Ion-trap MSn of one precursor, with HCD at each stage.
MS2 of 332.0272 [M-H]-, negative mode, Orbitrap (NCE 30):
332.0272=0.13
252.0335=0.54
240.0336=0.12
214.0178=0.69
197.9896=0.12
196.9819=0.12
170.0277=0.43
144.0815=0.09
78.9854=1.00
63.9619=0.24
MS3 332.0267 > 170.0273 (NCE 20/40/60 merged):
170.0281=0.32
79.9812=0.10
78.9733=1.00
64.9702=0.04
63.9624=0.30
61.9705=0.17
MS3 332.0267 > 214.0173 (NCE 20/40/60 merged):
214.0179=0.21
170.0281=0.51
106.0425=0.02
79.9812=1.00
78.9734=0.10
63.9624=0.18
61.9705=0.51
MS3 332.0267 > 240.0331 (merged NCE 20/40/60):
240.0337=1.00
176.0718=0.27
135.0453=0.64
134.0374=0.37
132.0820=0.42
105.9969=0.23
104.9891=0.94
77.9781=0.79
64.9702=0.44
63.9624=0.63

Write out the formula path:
C12H14NO6S2- -(C5H6O4S)-> C7H8NO2S-
C12H14NO6S2- -(C4H6O2S)-> C8H8NO4S-
C12H14NO6S2- -(C2H4O2S)-> C10H10NO4S-
1. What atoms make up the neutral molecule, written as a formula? C12H15NO6S2
2. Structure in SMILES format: O=C(O)c1ccc(CS(=O)(=O)NC2CCS(=O)(=O)C2)cc1
